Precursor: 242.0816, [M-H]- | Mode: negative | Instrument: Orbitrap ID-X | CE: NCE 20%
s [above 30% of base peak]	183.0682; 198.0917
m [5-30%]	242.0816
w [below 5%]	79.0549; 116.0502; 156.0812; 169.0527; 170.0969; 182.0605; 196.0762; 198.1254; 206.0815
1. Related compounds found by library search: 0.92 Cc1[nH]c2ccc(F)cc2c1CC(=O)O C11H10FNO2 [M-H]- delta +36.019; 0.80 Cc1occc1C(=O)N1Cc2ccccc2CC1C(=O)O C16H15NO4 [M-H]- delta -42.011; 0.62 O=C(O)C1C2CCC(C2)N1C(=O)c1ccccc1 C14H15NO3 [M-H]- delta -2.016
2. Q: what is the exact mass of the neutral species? 243.0895
3. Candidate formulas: C9H14ClN5O (+0.8 ppm), C14H13NO3 (-2.7 ppm), C7H10FN7O2 (+3.6 ppm); 8 CHNOPSFCl formulas within 5 ppm
4. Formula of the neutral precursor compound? C14H13NO3
5. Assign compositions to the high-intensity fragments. 198.0917 C13H12NO-, 183.0682 C12H9NO-, 170.0969 C12H12N-
6. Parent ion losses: CO2 (carbon dioxide) to 198.0917
7. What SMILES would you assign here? Cc1c(C(=O)O)c(C)cc(=O)n1-c1ccccc1
